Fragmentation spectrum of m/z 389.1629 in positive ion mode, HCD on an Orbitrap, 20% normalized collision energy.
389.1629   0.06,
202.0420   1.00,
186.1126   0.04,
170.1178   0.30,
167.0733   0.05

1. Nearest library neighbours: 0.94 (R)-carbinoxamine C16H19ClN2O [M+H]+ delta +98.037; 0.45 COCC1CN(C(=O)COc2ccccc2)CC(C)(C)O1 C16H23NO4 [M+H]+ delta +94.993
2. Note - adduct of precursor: [M+H]+
3. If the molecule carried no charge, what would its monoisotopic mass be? 388.1554
4. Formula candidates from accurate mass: C12H27ClFN6O3P (+0.4 ppm), C21H25ClN2O3 (+0.7 ppm), C18H26ClFN2O4 (-2.3 ppm); 53 CHNOPSFCl formulas within 5 ppm
5. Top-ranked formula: C21H25ClN2O3
6. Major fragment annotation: 202.0420 C12H9ClN+, 170.1178 C9H16NO2+, 167.0733 C12H9N+
7. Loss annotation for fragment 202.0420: C9H17NO3
8. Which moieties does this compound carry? carboxylic acid; tertiary amine; benzene ring; pyridine; piperidine; aryl chloride
9. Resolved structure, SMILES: O=C(O)CCCN1CCC(OC(c2ccc(Cl)cc2)c2ccccn2)CC1
10. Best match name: Bepotastine
